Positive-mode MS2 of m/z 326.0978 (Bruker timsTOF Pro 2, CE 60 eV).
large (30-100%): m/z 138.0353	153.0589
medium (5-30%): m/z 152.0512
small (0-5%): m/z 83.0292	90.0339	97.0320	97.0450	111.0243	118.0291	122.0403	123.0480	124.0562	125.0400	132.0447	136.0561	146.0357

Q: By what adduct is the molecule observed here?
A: [M+H]+
Q: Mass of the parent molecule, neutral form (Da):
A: 325.0896
Q: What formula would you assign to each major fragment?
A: 152.0512 C8H7FNO+, 138.0353 C7H5FNO+, 111.0243 C6H4FO+
Q: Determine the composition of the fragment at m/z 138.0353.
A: C7H5FNO+
Q: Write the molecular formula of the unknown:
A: C14H16FN3O3S
Q: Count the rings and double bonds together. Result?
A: 8
Q: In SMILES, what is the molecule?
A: CC(C)n1cnc(S(=O)(=O)N2CCOc3cccc(F)c32)c1
Q: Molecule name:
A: 5-fluoro-4-{[1-(propan-2-yl)-1H-imidazol-4-yl]sulfonyl}-3,4-dihydro-2H-1,4-benzoxazine
